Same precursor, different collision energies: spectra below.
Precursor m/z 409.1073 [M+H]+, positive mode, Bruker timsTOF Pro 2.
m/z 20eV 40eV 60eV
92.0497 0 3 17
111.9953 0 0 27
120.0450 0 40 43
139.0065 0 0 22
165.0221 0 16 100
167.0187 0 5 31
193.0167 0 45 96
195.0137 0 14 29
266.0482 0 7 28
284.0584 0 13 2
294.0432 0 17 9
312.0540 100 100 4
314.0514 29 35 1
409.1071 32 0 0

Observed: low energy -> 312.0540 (C16H11ClN3O2+) base peak; high energy -> 165.0221 (C8H6ClN2+) base peak.
{"fragments": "312.0540 C16H11ClN3O2+; 294.0432 C16H9ClN3O+; 284.0584 C15H11ClN3O+; 266.0482 C15H9ClN3+; 193.0167 C9H6ClN2O+; 165.0221 C8H6ClN2+; 120.0450 C7H6NO+; 92.0497 C6H6N+", "formula": "C21H17ClN4O3", "name": "2-[({7-chloro-4-oxo-4H-pyrido[1,2-a]pyrimidin-2-yl}methyl)amino]-N-[(furan-2-yl)methyl]benzamide", "smiles": "O=C(NCc1ccco1)c1ccccc1NCc1cc(=O)n2cc(Cl)ccc2n1"}
